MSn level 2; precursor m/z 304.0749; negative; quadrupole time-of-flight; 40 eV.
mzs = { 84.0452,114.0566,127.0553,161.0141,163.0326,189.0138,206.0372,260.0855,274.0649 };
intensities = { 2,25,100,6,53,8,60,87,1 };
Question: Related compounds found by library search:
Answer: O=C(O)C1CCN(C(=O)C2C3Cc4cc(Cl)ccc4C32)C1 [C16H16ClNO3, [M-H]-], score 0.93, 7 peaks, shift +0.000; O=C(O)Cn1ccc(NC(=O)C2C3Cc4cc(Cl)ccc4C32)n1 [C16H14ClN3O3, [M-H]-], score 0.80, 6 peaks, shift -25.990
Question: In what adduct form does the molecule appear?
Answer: [M-H]-
Question: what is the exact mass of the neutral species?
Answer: 305.0819
Question: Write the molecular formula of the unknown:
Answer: C16H16ClNO3
Question: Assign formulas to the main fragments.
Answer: 260.0855 C15H15ClNO-; 206.0372 C11H9ClNO-; 163.0326 C10H8Cl-; 127.0553 C10H7-; 114.0566 C5H8NO2-
Question: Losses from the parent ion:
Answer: CO2 (carbon dioxide) to 260.0855
Question: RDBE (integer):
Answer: 9
Question: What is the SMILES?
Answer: O=C(O)C1CCN(C(=O)C2C3Cc4c(Cl)cccc4C32)C1
Question: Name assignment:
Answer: 1-{5-chloro-1H,1aH,6H,6aH-cyclopropa[a]indene-1-carbonyl}pyrrolidine-3-carboxylic acid
